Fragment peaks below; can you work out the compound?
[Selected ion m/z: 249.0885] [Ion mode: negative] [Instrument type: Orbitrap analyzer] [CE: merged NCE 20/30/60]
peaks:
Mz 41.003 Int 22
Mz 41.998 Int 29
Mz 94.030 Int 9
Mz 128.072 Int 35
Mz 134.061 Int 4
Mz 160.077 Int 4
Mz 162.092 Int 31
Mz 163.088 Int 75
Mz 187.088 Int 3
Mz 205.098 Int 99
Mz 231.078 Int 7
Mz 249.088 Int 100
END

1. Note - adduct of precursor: [M-H]-
2. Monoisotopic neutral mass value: 250.0954
3. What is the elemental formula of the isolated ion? C12H13N2O4-
4. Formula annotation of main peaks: 231.078 C12H11N2O3-, 205.098 C11H13N2O2-, 163.088 C9H11N2O-, 128.072 C6H10NO2-, 94.030 C5H4NO-, 41.998 CNO-, 41.003 C2HO-
5. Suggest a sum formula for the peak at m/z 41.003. C2HO-
6. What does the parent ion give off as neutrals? H2O (water) to 231.078, CO2 (carbon dioxide) to 205.098
7. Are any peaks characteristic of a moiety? 41.998 = cyanate
8. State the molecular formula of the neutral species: C12H14N2O4
9. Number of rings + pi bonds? 7
10. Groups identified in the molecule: carboxylic acid, amide, pyridine, piperidine
11. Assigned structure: O=C(O)C1CCCCN1C(=O)c1ccc(=O)[nH]c1
